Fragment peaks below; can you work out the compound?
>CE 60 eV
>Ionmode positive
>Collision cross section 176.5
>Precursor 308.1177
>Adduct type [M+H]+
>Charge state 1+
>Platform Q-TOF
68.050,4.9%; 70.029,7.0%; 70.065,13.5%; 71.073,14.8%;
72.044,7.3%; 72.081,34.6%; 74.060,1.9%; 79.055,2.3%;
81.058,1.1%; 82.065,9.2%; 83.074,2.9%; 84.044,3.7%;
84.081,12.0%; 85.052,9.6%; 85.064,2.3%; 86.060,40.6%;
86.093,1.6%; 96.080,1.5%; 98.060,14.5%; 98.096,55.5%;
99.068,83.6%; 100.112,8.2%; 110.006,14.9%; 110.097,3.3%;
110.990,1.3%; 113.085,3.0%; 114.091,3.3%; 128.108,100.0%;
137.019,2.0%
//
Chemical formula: C13H17N5O2S. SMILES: N1(C(=O)Cn2nnc(-c3cccs3)n2)CCOC(CC)C1.
